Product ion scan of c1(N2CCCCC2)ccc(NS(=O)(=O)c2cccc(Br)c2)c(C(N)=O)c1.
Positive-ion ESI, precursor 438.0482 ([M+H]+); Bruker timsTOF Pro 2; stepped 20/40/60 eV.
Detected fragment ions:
ion at 131.0607, 17
ion at 133.0765, 6
ion at 145.0768, 26
ion at 146.0839, 13
ion at 147.1067, 5
ion at 157.0897, 7
ion at 159.0913, 6
ion at 173.0710, 9
ion at 173.1081, 49
ion at 174.0791, 12
ion at 174.1159, 65
ion at 183.0913, 7
ion at 184.0988, 14
ion at 185.1081, 20
ion at 201.1029, 14
ion at 202.1103, 100
ion at 392.9896, 4
ion at 421.0220, 77
ion at 438.0484, 95
CCS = 193.7
